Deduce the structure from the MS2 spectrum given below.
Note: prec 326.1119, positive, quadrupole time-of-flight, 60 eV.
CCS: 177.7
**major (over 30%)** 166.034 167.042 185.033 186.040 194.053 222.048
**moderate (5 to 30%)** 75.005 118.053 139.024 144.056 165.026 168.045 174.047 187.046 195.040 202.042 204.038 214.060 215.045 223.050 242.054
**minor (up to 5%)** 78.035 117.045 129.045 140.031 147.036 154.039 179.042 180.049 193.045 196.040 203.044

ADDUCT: [M+H]+
FORMULA: C15H14F3N3O2
GROUPS: amide, pyridine, imidazole, trifluoromethyl
SMILES: O=C(c1ccc2nc(C(F)(F)F)cn2c1)N1CC2(CCCO2)C1
